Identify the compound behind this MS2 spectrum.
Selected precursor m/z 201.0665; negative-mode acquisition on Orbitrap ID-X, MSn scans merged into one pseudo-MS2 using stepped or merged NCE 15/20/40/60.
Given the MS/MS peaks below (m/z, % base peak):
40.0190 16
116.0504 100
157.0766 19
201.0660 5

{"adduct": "[M-H]-", "formula": "C11H10N2O2", "name": "2-(3-methyl-1H-pyrazol-1-yl)benzoic acid", "smiles": "Cc1ccn(-c2ccccc2C(=O)O)n1"}
